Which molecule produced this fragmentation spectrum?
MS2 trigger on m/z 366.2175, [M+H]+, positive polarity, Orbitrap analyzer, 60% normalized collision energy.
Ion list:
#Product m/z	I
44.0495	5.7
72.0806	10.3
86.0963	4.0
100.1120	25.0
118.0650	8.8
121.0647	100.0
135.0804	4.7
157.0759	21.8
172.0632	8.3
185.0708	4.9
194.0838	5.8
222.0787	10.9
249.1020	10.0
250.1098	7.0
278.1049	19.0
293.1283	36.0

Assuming [M+H]+, what neutral mass results? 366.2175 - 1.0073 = 365.2102 Da.
Within 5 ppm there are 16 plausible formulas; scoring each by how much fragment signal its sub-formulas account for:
C22H27N3O2 -0.3 ppm, 100%
C13H29FN7O2P -0.6 ppm, 72%
C12H25F2N9O2 +0.8 ppm, 72%
C15H24FN9O +3.9 ppm, 80%
Fragment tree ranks C22H27N3O2 first (-0.3 ppm, RDBE 11).
Formulas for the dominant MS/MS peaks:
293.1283 C18H17N2O2+, loss of diethylamine (C4H11N)
278.1049 C17H14N2O2+, loss of C5H14N
157.0759 C10H9N2+, loss of C12H19NO2
121.0647 C8H9O+, loss of C14H19N3O; methoxybenzyl
100.1120 C6H14N+, loss of C16H14N2O2
Bond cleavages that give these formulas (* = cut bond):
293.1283 *CCn1c(=O)c(Cc2ccc(OC)cc2)nc2ccccc21
278.1049 *Cn1c(=O)c(Cc2ccc(OC)cc2)nc2ccccc21
121.0647 *Cc1ccc(OC)cc1
100.1120 *CCN(CC)CC
The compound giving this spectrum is Caroverine, C22H27N3O2, SMILES CCN(CC)CCn1c(=O)c(Cc2ccc(OC)cc2)nc2ccccc21.
Predicted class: Organoheterocyclic compounds > Diazanaphthalenes > Benzodiazines
